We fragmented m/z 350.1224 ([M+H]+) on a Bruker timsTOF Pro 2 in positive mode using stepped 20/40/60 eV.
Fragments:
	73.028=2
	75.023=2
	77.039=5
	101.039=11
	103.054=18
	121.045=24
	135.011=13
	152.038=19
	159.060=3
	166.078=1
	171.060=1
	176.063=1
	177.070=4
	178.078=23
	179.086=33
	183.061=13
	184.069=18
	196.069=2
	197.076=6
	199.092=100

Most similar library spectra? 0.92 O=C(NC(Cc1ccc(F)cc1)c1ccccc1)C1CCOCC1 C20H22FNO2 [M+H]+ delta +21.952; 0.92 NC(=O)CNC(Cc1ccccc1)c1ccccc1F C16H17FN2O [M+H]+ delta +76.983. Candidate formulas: C18H20FNO3S (+0.9 ppm), C17H23Cl2F2N (-7.0 ppm), C11H20F4N3O3P (-7.8 ppm), C12H20ClF4N3O2 (-8.3 ppm), C14H22ClFN3O2P (+8.3 ppm); 79 CHNOPSFCl formulas within 10 ppm. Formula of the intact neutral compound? C18H20FNO3S. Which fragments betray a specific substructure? 77.039 = phenyl. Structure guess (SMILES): CS(=O)(=O)CCC(=O)NC(Cc1ccccc1)c1ccccc1F.
